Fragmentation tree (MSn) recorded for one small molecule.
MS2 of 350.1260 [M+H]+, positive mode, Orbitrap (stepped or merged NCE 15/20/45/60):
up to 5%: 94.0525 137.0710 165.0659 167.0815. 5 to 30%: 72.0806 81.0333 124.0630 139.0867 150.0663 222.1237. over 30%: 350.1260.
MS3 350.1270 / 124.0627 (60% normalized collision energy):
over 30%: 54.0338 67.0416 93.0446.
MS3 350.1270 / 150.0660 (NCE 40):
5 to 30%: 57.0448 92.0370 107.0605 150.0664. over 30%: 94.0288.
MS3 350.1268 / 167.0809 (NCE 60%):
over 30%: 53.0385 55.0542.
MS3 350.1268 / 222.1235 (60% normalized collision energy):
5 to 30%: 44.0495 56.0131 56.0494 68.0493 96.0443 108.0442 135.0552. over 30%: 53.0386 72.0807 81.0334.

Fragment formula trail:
C17H21ClN3O3+, minus C10H13ClO2 gives C7H8N3O+
C17H21ClN3O3+, minus C9H10ClNO gives C8H11N2O2+
C17H21ClN3O3+, minus C6H5ClO gives C11H16N3O2+
Formula: C17H20ClN3O3
Smiles: c1(OCCN2CC3COCC3(c3nnc(C)o3)C2)ccc(Cl)cc1
